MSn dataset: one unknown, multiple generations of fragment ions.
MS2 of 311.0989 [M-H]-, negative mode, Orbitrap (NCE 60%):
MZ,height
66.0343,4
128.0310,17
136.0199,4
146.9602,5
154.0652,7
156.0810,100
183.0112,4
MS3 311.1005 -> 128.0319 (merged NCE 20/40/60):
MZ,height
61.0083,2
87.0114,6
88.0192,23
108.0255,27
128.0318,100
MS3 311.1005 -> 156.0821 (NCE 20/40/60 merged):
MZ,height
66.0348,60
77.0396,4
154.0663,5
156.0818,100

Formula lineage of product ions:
C18H13F2N2O- -(C12H9NO)-> C6H4F2N-
C18H13F2N2O- -(C7H3F2NO)-> C11H10N-
{"formula": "C18H14F2N2O", "smiles": "O=C(Nc1cc(F)ccc1F)C(c1ccccc1)n1cccc1"}
